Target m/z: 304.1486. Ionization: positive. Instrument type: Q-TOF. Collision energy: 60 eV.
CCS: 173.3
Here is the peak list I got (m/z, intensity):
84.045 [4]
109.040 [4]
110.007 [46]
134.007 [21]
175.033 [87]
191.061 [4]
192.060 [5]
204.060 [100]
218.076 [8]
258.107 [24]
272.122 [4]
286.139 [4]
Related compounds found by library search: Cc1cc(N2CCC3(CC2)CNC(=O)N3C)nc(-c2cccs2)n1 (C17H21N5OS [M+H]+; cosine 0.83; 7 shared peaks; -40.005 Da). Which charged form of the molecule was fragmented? [M+H]+. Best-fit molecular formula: C16H21N3OS. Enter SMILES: CCC1(O)CCN(c2cc(C)nc(-c3cccs3)n2)CC1.
